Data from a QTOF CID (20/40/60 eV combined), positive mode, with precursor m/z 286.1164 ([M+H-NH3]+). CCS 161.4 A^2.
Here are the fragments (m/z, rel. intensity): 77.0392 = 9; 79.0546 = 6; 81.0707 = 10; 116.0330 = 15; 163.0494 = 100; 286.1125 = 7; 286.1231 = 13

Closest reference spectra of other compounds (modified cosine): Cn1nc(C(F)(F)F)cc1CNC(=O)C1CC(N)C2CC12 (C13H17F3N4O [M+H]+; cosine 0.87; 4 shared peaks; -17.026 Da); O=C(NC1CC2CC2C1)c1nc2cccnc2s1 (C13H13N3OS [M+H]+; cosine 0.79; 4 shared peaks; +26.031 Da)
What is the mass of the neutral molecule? 302.1354
Possible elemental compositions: C13H17F3N4O (+0.8 ppm), C11H22N6S2 (+3.1 ppm), C15H26O2S2 (-5.8 ppm); 34 CHNOPSFCl formulas within 10 ppm
Empirical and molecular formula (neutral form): C13H17F3N4O
Identify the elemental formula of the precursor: C13H15F3N3O+
What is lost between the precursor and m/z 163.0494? C7H9NO
What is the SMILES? Cn1nc(CNC(=O)C2CC(N)C3CC23)cc1C(F)(F)F
